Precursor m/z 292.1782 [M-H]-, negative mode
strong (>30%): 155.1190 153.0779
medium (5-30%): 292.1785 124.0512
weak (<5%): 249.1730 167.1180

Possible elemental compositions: C14H23N5O2 (+1.0 ppm), C12H28N3O3P (-4.6 ppm), C13H28ClN3O2 (-5.2 ppm), C13H27NO6 (+5.6 ppm); 8 CHNOPSFCl formulas within 10 ppm. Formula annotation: C14H23N5O2. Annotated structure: CC1CCC(NC(=O)NCc2n[nH]c(=O)n2C2CC2)CC1. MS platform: Bruker timsTOF Pro 2. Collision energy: stepped 20/40/60 eV. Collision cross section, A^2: 176.9.
